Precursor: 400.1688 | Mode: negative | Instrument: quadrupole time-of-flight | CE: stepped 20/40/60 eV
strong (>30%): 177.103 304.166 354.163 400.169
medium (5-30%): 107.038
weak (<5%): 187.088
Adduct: [M+HCOO]-
Formula: C17H23F2N3O3
Smiles: C1COCCC1NC(=O)NC1CCN(c2ccccc2OC(F)F)C1
Name: 3-{1-[2-(difluoromethoxy)phenyl]pyrrolidin-3-yl}-1-(oxan-4-yl)urea
